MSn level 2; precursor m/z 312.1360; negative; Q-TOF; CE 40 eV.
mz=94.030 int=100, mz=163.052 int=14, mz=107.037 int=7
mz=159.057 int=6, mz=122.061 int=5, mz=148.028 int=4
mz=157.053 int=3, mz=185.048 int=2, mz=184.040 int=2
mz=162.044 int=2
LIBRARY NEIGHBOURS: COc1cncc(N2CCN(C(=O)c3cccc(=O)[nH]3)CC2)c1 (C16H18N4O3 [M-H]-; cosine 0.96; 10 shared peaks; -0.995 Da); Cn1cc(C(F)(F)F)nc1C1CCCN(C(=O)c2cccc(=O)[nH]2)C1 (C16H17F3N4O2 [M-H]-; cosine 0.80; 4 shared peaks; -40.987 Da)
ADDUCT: [M-H]-
FORMULA: C17H19N3O3
FRAGMENTS: 163.052 C8H7N2O2-, 159.057 C9H7N2O-, 122.061 C7H8NO-, 107.037 C6H5NO-, 94.030 C5H4NO-
SMILES: COc1cccc(N2CCN(C(=O)c3cccc(=O)[nH]3)CC2)c1
